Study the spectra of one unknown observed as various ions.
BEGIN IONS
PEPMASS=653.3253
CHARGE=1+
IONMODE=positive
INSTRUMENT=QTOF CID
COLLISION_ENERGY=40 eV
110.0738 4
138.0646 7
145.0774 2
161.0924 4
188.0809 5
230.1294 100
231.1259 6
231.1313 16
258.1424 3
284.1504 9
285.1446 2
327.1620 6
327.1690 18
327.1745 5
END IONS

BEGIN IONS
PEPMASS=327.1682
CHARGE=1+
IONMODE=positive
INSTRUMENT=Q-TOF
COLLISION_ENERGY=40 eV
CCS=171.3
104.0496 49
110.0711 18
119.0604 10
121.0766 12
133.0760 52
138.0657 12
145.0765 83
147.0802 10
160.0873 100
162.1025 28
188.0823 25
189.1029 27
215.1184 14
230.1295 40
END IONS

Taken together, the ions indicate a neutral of 326.1590 from 653.3253 as [2M+H]+, 326.1609 from 327.1682 as [M+H]+.
Composition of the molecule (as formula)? C15H18N8O
For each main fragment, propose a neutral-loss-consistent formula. from the [2M+H]+ precursor, 327.1690 C15H19N8O+; 231.1259 C12H15N4O+; 138.0646 C6H8N3O+
Deduced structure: Cc1ccc(NC(=O)CCCn2cncn2)cc1-n1nnnc1C
